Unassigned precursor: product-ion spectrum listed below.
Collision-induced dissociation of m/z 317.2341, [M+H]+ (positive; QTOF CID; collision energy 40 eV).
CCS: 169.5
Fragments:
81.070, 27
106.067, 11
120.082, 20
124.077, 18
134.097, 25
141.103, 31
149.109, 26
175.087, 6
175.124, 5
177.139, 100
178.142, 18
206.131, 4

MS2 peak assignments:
177.139 C11H17N2+, 141.103 C7H13N2O+, 81.070 C6H9+
State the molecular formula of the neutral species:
C18H28N4O
Rings/DBs:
7
Which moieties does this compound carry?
primary amine; aniline nitrogen; urea; benzene ring
Molecular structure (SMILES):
NCC1CCC(NC(=O)N2CCCN(c3ccccc3)CC2)C1
